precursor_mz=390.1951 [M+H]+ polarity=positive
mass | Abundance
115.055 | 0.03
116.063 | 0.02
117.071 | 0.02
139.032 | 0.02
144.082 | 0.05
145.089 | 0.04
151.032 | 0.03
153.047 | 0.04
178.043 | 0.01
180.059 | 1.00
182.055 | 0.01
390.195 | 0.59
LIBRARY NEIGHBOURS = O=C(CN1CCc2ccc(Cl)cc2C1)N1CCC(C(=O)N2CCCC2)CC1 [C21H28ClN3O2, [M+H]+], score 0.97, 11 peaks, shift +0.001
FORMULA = C21H28ClN3O2
SMILES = O=C(CN1CCc2cc(Cl)ccc2C1)N1CCC(C(=O)N2CCCC2)CC1
INSTRUMENT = Bruker timsTOF Pro 2
COLLISION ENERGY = 20/40/60 eV combined
CCS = 192.5
